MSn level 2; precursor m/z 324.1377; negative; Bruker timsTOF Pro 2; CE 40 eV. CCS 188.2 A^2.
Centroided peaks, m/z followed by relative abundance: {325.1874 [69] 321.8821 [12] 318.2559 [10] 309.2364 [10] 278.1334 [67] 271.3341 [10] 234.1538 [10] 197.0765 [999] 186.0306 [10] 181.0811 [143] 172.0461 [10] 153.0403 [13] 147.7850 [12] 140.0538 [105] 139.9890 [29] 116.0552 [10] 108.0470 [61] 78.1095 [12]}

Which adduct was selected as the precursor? [M-H]-
Monoisotopic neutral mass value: 325.1460
Precursor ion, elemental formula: C15H22N3O3S-
Assign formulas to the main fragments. 197.0765 C9H13N2OS-; 181.0811 C9H13N2S-; 140.0538 C7H10NS-
Which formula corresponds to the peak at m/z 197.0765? C9H13N2OS-
What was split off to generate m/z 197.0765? C6H9NO2
Proposed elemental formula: C15H23N3O3S
Index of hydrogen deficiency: 6
What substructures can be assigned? carboxylic acid; amide; secondary amine; pyrrolidine; thiazole
What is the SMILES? CC(C)Cc1nc(C(=O)N2CCC(C)(NCC(=O)O)C2)cs1
